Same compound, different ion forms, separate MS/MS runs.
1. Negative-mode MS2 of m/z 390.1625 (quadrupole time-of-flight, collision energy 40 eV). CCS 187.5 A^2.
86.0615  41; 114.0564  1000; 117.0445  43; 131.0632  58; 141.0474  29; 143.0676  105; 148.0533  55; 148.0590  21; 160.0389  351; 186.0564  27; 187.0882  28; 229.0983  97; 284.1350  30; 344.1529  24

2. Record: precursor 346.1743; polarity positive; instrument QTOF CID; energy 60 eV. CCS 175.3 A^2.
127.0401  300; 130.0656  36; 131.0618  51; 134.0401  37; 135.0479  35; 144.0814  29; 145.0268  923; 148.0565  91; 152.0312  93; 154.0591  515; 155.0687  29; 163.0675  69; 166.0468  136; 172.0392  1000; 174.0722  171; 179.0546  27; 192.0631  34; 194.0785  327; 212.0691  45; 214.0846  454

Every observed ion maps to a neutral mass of 345.1643 from 390.1625 as [M+HCOO]-; 345.1670 from 346.1743 as [M+H]+.
- What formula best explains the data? C16H22F3N3O2
- Assign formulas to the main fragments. from the [M+H]+ precursor, 214.0846 C11H11F3N+; 212.0691 C11H9F3N+; 166.0468 C9H6F2N+; 145.0268 C7H4F3+; 134.0401 C8H5FN+
- Structure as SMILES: C(C)C(CO)NC(=O)NC1CCN(c2ccccc2C(F)(F)F)C1
